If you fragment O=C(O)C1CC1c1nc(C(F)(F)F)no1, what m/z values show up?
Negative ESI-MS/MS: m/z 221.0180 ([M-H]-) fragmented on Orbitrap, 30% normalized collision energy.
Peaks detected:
(41.9981 100)|(52.0188 27)|(54.0345 3)|(82.0294 10)|
(108.0325 6)|(157.0213 3)|(221.0172 3)
